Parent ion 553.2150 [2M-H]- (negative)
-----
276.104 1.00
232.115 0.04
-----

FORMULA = C15H16FNO3
PRECURSOR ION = C30H31F2N2O6-
INSTRUMENT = Bruker timsTOF Pro 2
COLLISION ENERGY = 20 eV
CCS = 229.8
